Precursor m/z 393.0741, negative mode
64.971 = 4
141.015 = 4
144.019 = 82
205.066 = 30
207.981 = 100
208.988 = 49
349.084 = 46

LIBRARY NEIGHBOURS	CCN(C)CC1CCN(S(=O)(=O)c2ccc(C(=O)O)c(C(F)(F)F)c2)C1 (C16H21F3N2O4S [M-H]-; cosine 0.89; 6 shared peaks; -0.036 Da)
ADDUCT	[M-H]-
FORMULA	C15H17F3N2O5S
FRAGMENTS	208.988 C7H4F3O2S-; 207.981 C7H3F3O2S-; 144.019 C7H3F3-
SMILES	CC(C)N1CCN(S(=O)(=O)c2ccc(C(=O)O)c(C(F)(F)F)c2)CC1=O
INSTRUMENT	Bruker timsTOF Pro 2
COLLISION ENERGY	40 eV
CCS	180.2
